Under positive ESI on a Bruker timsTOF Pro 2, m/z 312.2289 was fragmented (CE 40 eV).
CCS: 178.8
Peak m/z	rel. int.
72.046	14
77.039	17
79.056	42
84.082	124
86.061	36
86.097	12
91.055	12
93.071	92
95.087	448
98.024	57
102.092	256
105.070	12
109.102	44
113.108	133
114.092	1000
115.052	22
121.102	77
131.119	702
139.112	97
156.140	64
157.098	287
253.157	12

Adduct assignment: [M+H]+. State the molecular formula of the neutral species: C16H29N3O3. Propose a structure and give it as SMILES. CCCNC(=O)CCNC(=O)NC1CCCC12CCOCC2.
